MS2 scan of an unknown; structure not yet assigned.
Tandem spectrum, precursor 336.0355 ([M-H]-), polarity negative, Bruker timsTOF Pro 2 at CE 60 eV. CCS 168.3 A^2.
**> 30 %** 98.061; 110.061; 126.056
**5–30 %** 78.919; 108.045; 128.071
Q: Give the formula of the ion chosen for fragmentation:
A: C14H15BrN3O2-
Q: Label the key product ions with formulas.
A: 128.071 C6H10NO2-; 126.056 C6H8NO2-; 110.061 C6H8NO-; 108.045 C6H6NO-; 98.061 C5H8NO-
Q: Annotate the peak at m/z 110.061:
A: C6H8NO-
Q: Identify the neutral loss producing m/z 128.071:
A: C8H5BrN2
Q: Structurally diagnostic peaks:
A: 78.919 = bromide
Q: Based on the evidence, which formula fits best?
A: C14H16BrN3O2
Q: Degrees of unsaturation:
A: 8
Q: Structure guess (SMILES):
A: c1cc(NCC2(C(N)=O)CCOCC2)c(C#N)cc1Br
